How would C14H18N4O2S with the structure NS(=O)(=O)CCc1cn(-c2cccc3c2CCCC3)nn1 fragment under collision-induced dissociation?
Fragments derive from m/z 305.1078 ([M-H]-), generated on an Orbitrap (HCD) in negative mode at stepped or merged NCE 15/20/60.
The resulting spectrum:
61.9701 [485](NOS-) 63.9620 [179](O2S-) 78.9729 [33](HNO2S-) 79.9806 [1000](H2NO2S-) 171.0923 [33] 199.1236 [22] 277.1013 [534] 305.1082 [295](C14H17N4O2S-)
